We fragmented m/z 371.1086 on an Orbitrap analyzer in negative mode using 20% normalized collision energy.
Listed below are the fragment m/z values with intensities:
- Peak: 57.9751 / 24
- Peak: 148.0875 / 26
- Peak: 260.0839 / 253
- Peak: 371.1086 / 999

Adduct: [M-H]-
Neutral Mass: 372.1169
Precursor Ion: C17H16FN6OS-
Formula: C17H17FN6OS
Rdbe: 12
Groups: benzene ring; pyrazole; aryl fluoride
Smiles: n1nc(COc2ccc(F)cc2)n2nc(-c3cc(CC(C)C)[nH]n3)sc12
Name: 4-fluorophenyl [6-(3-isobutyl-1H-pyrazol-5-yl)[1,2,4]triazolo[3,4-b][1,3,4]thiadiazol-3-yl]methyl ether
